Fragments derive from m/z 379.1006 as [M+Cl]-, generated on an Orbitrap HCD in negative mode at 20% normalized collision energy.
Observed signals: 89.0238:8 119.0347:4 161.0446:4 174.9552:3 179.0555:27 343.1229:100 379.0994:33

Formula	C12H24O11
Class	Fatty Acyls / Fatty acyl glycosides
Np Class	Carbohydrates > Saccharides > Disaccharides
Smiles	OCC(O)C(O)C(OC1OC(CO)C(O)C(O)C1O)C(O)CO
Reported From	Helianthus annuus
